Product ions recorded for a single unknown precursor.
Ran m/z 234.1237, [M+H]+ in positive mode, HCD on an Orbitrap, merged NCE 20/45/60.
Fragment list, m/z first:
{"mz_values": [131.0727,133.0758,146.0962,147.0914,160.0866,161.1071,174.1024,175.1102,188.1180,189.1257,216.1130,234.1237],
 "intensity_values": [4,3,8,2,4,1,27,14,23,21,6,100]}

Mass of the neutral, [M+H]+ basis: 234.1237 - 1.0073 = 233.1164 Da
Tolerance 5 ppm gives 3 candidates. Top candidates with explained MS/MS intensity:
C12H15N3O2 0.0 ppm, 100%
C7H16ClN7 +3.7 ppm, 0%
C9H16FN3O3 -4.9 ppm, 0%
m/z 174.1024 fits C10H12N3+ from C12H15N3O2 but has no sub-formula in C7H16ClN7.
Record: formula C12H15N3O2; mass accuracy 0.0 ppm; RDBE 7; chosen by fragment support.
Annotated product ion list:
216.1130 C12H14N3O+, loss of water (H2O)
189.1257 C11H15N3+, loss of CHO2
188.1180 C11H14N3+, loss of formic acid (or H2O + CO) (CH2O2)
175.1102 C10H13N3+, loss of C2H3O2
174.1024 C10H12N3+, loss of acetic acid (C2H4O2)
160.0866 C9H10N3+, loss of C3H6O2 (methyl acetate or propionic acid)
Suggested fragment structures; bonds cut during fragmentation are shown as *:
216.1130 *C(=O)Cc1c(C)nc2c(c(C)nn2C)c1C
189.1257 *Cc1c(C)nc2c(c(C)nn2C)c1C
188.1180 *Cc1c(C)nc2c(c(C)nn2C)c1C
175.1102 *c1c(C)nc2c(c(C)nn2C)c1C
Annotated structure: 2-{tetramethyl-1H-pyrazolo[3,4-b]pyridin-5-yl}acetic acid (C12H15N3O2), Cc1nc2c(c(C)nn2C)c(C)c1CC(=O)O
